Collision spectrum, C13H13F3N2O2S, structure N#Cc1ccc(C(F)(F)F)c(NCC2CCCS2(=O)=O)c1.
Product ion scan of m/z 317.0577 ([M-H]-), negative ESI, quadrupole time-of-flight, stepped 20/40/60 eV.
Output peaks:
**intense (> 30 %)** 90.985 [C2H3O2S-]; 119.017 [C4H7O2S-]; 185.033 [C8H4F3N2-]; 317.058 [C13H12F3N2O2S-]
**moderate (5–30 %)** 78.985 [CH3O2S-]; 251.080 [C13H10F3N2-]; 253.095 [C13H12F3N2-]
**faint (≤ 5 %)** 63.961 [O2S-]; 93.001 [C2H5O2S-]; 170.022 [C8H3F3N-]; 197.032 [C9H4F3N2-]
CCS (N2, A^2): 171.3
